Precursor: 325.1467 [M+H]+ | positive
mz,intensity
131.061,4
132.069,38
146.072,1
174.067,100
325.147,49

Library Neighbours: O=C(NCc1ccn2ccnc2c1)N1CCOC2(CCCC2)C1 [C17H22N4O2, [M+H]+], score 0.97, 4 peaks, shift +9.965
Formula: C18H17FN4O
Precursor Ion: C18H18FN4O+
Groups: urea; benzene ring; pyridine; imidazole; aryl fluoride
Smiles: O=C(NCc1ccn2ccnc2c1)N1CCc2cc(F)ccc2C1
Instrument: Bruker timsTOF Pro 2
Collision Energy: stepped 20/40/60 eV
Ccs: 171.3
